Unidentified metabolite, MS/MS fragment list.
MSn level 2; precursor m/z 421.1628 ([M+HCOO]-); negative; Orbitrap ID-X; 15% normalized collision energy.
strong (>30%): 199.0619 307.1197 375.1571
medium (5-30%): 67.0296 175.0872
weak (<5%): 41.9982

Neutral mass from [M+HCOO]-: 421.1628 - 44.9982 = 376.1646 Da.
We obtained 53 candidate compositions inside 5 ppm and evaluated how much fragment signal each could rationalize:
C20H20N6O2 -0.5 ppm, 100%
C15H21ClN10 +1.8 ppm, 100%
C19H24N2O6 +3.1 ppm, 100%
C15H21ClN10 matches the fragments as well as C20H20N6O2; still, the formula is C20H20N6O2 (-0.5 ppm, RDBE 14).
Working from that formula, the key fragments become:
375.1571 C20H19N6O2-, loss of formic acid from the adduct (CH2O2)
307.1197 C17H15N4O2-, loss of C4H6N2O2
199.0619 C10H7N4O-, loss of C11H14N2O3
175.0872 C10H11N2O-, loss of C11H10N4O3
67.0296 C3H3N2-, loss of C18H18N4O4
Substructures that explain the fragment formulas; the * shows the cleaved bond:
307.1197 *c1ncccc1CNC(=O)Nc1cccc(C(=O)NC2CC2)c1
199.0619 *C(=O)NCc1cccnc1-n1ccnc1
175.0872 *Nc1cccc(C(=O)NC2CC2)c1
67.0296 *n1ccnc1
Output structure O=C(NCc1cccnc1-n1ccnc1)Nc1cccc(C(=O)NC2CC2)c1, formula C20H20N6O2.
